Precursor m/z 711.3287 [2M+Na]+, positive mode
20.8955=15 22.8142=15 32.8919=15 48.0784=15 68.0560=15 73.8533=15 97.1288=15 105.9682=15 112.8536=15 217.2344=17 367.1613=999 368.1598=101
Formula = C17H23F3N2O2
Smiles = COc1ccccc1CCC(=O)NC1CCC(C(F)(F)F)N(C)C1
Instrument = Bruker timsTOF Pro 2
Collision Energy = 20 eV
Ccs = 256.5
